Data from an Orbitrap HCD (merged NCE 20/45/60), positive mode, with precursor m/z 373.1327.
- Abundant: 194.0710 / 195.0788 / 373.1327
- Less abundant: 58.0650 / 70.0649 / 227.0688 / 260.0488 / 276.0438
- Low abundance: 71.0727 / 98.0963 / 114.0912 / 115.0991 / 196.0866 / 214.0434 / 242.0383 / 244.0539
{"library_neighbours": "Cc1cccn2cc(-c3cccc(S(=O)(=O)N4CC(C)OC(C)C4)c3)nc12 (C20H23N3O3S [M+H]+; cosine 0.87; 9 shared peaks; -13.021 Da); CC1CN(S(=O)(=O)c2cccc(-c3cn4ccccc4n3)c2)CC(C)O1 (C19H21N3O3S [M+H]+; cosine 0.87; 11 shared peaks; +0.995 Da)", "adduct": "[M+H]+", "candidate_formulas": "C18H20N4O3S (-0.5 ppm), C12H19F3N4O6 (-0.7 ppm), C18H17F5N2O (-1.8 ppm), C15H27ClFO5P (-3.9 ppm), C13H15F3N8O2 (-4.3 ppm); 54 CHNOPSFCl formulas within 5 ppm", "formula": "C18H20N4O3S", "fragments": "194.0710 C12H8N3+, 70.0649 C4H8N+, 58.0650 C3H8N+", "name": "2-{3-[(2,6-dimethyl-4-morpholinyl)sulfonyl]phenyl}imidazo[1,2-a]pyrimidine", "smiles": "CC1CN(S(=O)(=O)c2cccc(-c3cn4cccnc4n3)c2)CC(C)O1"}
